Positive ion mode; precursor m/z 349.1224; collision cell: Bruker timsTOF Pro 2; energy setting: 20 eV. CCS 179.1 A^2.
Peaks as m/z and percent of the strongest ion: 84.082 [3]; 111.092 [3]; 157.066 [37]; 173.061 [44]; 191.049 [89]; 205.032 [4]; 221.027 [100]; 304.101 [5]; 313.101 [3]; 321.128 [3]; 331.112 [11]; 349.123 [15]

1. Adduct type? [M+H]+
2. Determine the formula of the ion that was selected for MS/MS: C17H21N2O4S+
3. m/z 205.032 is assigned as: C11H9O2S+
4. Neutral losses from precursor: H2O (water) to 331.112; CH3NO (formamide (or NH3 + CO)) to 304.101
5. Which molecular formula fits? C17H20N2O4S
6. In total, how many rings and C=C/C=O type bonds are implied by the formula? 9
7. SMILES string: COc1ccc(S(=O)(=O)NC2CCCCNC2=O)c2ccccc12
